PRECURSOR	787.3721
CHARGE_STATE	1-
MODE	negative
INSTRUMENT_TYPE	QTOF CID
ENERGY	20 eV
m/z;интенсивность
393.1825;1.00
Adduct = [2M-H]-
Formula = C23H26N2O4
Fragments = 393.1825 C23H25N2O4-
